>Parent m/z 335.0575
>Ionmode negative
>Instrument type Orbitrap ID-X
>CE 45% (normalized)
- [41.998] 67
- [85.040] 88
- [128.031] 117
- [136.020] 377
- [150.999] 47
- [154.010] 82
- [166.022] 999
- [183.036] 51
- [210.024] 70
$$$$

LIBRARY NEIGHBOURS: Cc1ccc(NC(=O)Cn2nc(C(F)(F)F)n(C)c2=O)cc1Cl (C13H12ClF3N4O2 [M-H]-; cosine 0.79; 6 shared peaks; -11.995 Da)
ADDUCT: [M-H]-
FORMULA: C12H9F5N4O2
SMILES: Cn1c(C(F)(F)F)nn(CC(=O)Nc2cc(F)ccc2F)c1=O
